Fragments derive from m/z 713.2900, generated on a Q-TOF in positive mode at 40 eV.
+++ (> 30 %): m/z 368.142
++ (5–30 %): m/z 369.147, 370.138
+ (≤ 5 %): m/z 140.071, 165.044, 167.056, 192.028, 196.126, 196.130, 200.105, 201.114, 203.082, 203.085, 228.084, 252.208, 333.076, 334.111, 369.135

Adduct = [2M+Na]+
Neutral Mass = 345.1511
Formula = C18H23N3O2S
Smiles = Cc1cnc(C(C)NC(=O)NC2CCOC(c3ccccc3)C2)s1
